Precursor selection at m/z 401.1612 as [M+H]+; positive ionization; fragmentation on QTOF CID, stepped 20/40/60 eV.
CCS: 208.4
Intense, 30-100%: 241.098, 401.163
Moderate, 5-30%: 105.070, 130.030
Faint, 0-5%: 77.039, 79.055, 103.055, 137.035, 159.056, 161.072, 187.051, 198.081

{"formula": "C23H20N4O3", "smiles": "Cc1ccc(Oc2ccc(NC(=O)c3nn(C)c(=O)c4ccccc34)cn2)cc1C", "name": "N-[6-(3,4-dimethylphenoxy)pyridin-3-yl]-3-methyl-4-oxo-3,4-dihydrophthalazine-1-carboxamide"}
